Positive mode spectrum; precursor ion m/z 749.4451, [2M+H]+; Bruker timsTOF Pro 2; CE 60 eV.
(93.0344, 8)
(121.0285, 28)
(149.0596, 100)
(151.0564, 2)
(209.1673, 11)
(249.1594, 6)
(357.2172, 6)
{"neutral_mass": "374.2206", "formula": "C21H30N2O4", "fragments": "149.0596 C9H9O2+, 121.0285 C7H5O2+, 93.0344 C6H5O+", "smiles": "CCOc1ccc(C(=O)N2CCC(NC(=O)CC3(O)CCCC3)CC2)cc1", "name": "N-[1-(4-ethoxybenzoyl)piperidin-4-yl]-2-(1-hydroxycyclopentyl)acetamide"}
